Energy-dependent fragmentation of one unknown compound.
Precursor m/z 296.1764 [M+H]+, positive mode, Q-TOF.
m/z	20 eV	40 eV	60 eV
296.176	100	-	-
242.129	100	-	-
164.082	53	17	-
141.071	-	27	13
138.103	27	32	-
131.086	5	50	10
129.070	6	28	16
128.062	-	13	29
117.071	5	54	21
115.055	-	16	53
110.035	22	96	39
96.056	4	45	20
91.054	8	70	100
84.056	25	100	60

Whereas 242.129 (C14H16N3O+) is the most intense fragment under gentle conditions, 91.054 (C7H7+) prevails under harsh ones.
{"formula": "C18H21N3O", "name": "N-[1-(cyclopropylmethyl)-1H-pyrazol-5-yl]-2-[(1S,2R)-2-phenylcyclopropyl]acetamide", "smiles": "n1ccc(NC(=O)CC2CC2c2ccccc2)n1CC1CC1"}
